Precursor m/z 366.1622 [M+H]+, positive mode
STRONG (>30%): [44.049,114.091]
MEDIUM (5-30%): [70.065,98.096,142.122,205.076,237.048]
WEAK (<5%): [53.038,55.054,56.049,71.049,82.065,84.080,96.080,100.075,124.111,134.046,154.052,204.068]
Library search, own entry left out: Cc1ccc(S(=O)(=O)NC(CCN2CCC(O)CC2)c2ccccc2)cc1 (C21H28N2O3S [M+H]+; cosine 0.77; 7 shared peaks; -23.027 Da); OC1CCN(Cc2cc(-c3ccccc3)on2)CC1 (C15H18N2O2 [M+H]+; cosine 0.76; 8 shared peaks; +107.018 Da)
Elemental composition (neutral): C21H23N3OS
Annotate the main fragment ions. 142.122 C8H16NO+; 114.091 C6H12NO+; 44.049 C2H6N+
How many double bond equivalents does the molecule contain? 12
functional_groups: alcohol; tertiary amine; aniline nitrogen; nitrile; benzene ring; piperidine
Any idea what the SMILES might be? N#Cc1ccc2c(c1)N(CCCN1CCC(O)CC1)c1ccccc1S2
What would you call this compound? periciazine
Instrument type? Orbitrap ID-X
Collision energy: 60% (normalized)
